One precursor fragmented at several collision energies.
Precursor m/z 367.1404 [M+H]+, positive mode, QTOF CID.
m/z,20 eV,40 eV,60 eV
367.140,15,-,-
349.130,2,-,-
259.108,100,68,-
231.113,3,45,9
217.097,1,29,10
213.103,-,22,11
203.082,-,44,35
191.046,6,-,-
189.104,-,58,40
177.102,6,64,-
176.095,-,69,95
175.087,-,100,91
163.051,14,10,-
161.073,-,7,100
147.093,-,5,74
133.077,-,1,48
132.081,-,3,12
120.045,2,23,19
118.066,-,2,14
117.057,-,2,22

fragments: 231.113 C13H15N2O2+; 217.097 C12H13N2O2+; 213.103 C13H13N2O+; 203.082 C11H11N2O2+; 189.104 C11H13N2O+; 177.102 C10H13N2O+; 176.095 C10H12N2O+; 175.087 C10H11N2O+
formula: C19H18N4O4
smiles: CN1C(=O)CCc2cc(NC(=O)CCc3nc(-c4ccco4)no3)ccc21
name: 3-[3-(furan-2-yl)-1,2,4-oxadiazol-5-yl]-N-(1-methyl-2-oxo-1,2,3,4-tetrahydroquinolin-6-yl)propanamide
